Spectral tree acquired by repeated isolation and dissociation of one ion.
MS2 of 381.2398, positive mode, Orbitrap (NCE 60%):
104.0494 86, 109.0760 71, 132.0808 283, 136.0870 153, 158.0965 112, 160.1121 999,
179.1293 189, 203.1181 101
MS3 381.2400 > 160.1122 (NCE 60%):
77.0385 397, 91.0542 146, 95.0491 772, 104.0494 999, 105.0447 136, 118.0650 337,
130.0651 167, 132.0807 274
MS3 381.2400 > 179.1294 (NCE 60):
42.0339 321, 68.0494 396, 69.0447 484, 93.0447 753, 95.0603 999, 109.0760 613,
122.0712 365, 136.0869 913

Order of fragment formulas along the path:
C21H29N6O+ -(C10H15N5O)-> C11H14N+
C21H29N6O+ -(C12H14N2O)-> C9H15N4+
{"adduct": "[M+H]+", "formula": "C21H28N6O", "smiles": "Cc1nccc(N2CCN(C(=O)NC3CCCN(c4ccccc4)C3)CC2)n1"}
